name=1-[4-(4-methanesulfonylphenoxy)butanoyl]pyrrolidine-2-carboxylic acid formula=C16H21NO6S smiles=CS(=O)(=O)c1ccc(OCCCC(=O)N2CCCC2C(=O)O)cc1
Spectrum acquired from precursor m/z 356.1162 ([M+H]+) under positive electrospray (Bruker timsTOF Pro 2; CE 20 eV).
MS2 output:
mass	height	label
310.111	1.00	C15H20NO4S+
184.097	0.57	C9H14NO3+
116.071	0.51	C5H10NO2+
356.117	0.44	C16H22NO6S+
70.066	0.31	C4H8N+
241.053	0.11	C11H13O4S+
338.107	0.06	C16H20NO5S+
173.026	0.04	C7H9O3S+
CCS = 169.0
